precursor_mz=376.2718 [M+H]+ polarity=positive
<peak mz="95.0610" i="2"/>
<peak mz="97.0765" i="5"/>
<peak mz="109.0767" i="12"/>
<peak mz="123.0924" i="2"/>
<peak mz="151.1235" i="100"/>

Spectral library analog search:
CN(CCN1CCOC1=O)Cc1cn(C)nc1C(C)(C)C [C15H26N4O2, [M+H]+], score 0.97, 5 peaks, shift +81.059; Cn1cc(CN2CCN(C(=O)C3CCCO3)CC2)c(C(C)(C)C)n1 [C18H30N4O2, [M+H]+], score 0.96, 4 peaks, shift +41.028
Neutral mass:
375.2634
Formula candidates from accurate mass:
C19H38ClN3O2 (-1.9 ppm), C20H33N5O2 (+2.9 ppm), C15H34ClN9 (+5.2 ppm), C19H37NO6 (+6.5 ppm); 14 CHNOPSFCl formulas within 10 ppm
So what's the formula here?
C20H33N5O2
Major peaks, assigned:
151.1235 C9H15N2+; 109.0767 C6H9N2+; 97.0765 C5H9N2+
In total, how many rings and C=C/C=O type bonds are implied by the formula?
7
Canonical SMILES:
CC(C)c1noc(C(NCc2cn(C)nc2C(C)(C)C)C2CCOCC2)n1
Instrument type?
Bruker timsTOF Pro 2
Collision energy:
40 eV
CCS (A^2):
195.0
